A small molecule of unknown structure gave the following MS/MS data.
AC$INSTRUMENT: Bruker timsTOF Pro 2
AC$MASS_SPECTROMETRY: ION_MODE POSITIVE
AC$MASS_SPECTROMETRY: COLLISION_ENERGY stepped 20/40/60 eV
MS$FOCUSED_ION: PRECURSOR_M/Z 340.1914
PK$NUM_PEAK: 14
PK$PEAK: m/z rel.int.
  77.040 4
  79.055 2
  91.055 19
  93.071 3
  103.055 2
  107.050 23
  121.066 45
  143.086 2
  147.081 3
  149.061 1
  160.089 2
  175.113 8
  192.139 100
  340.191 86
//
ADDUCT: [M+H]+
NEUTRAL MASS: 339.1834
PRECURSOR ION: C21H26NO3+
FRAGMENTS: 192.139 C12H18NO+, 175.113 C12H15O+, 121.066 C8H9O+, 107.050 C7H7O+, 93.071 C7H9+, 91.055 C7H7+, 77.040 C6H5+
DIAGNOSTIC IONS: 91.055 = benzyl/tropylium; 77.040 = phenyl
FORMULA: C21H25NO3
RDBE: 10
GROUPS: amide; phenol; methoxy; benzene ring; pyrrolidine
SMILES: COc1ccccc1CC1CCCN1C(=O)CCc1ccccc1O
